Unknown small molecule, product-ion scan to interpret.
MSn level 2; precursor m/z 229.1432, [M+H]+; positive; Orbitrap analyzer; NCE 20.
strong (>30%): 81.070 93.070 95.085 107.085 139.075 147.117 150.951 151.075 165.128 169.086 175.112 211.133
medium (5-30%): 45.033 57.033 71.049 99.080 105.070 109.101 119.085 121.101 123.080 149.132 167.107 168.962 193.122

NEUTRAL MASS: 228.1362
PRECURSOR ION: C12H21O4+
FRAGMENTS: 211.133 C12H19O3+; 147.117 C11H15+; 107.085 C8H11+
NEUTRAL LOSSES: H2O (water) to 211.133
FORMULA: C12H20O4
RDBE: 3
CLASS: Fatty alcohols
GROUPS: lactone; alcohol
SMILES: CC1=C(CCCCC(O)C(C)O)COC1=O
